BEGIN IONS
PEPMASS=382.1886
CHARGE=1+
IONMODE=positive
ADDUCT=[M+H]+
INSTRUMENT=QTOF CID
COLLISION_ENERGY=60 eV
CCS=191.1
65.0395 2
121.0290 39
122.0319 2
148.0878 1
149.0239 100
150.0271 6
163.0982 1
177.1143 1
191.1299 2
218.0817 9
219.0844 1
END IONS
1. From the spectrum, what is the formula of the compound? C20H23N5O3
2. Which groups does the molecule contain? amide, aniline nitrogen, benzene ring, piperazine, pyrimidine
3. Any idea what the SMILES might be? Nc1nc2c(c(N3CCN(C(=O)c4ccc5c(c4)OCO5)CC3)n1)CCCC2
